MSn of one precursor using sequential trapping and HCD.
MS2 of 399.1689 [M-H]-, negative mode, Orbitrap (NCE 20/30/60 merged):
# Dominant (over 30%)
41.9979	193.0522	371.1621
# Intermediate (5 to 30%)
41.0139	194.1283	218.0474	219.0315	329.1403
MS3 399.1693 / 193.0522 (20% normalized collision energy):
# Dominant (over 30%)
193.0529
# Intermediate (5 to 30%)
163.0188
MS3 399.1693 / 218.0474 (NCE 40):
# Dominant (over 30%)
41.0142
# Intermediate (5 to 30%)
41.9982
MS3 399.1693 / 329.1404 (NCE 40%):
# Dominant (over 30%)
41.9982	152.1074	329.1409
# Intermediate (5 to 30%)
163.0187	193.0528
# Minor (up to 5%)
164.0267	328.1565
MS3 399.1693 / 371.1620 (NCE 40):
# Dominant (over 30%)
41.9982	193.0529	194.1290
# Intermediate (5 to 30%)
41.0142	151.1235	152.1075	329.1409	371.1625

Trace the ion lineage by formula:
C20H24ClN6O-, minus N2 gives C20H24ClN4O-
{"formula": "C20H25ClN6O", "smiles": "O=C(CC1(Cn2cnnn2)CCCCC1)NCCc1c[nH]c2ccc(Cl)cc12"}
